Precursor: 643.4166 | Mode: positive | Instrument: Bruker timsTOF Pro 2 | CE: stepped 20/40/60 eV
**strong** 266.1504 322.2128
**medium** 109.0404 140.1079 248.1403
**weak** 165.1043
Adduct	[2M+H]+
Neutral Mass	321.2052
Formula	C17H27N3O3
Precursor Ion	C34H55N6O6+
Fragments	322.2128 C17H28N3O3+, 266.1504 C13H20N3O3+, 248.1403 C13H18N3O2+, 140.1079 C8H14NO+, 109.0404 C5H5N2O+
Smiles	Cc1cc(C(=O)N2CCCCC2CCC(=O)O)nn1C(C)(C)C
